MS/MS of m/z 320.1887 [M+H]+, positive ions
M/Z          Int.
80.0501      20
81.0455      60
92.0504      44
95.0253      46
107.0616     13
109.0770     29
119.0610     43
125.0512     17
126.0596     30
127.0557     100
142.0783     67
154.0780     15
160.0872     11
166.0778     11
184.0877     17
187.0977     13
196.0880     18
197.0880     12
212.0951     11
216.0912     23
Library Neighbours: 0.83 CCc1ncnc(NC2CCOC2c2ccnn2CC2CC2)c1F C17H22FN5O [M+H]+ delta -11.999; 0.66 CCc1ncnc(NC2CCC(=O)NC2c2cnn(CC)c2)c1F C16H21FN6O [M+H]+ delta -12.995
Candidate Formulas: C16H22FN5O (+1.8 ppm), C16H30FNS2 (+3.3 ppm), C16H25N5S (-5.1 ppm), C15H26FNO5 (+6.0 ppm); 17 CHNOPSFCl formulas within 10 ppm
Formula: C16H22FN5O
Fragments: 196.0880 C9H11FN3O+; 184.0877 C8H11FN3O+; 166.0778 C8H9FN3+; 154.0780 C7H9FN3+; 142.0783 C6H9FN3+; 126.0596 C6H7FN2+; 125.0512 C6H6FN2+; 95.0253 C4H3N2O+
Smiles: CCc1ncnc(NC2CCOC2c2ccnn2C(C)C)c1F
Instrument: Bruker timsTOF Pro 2
Collision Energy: 60 eV
Ccs: 176.3
